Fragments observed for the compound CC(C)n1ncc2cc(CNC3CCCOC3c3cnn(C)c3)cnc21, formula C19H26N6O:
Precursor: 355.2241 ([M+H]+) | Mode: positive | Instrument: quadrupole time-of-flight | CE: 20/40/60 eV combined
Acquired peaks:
Intense, >30%	132.0562 174.1028
Moderate, 5-30%	105.0452 134.0716 176.1183 180.1135 355.2244
Faint, <5%	78.0338 95.0608 177.1148 338.1981
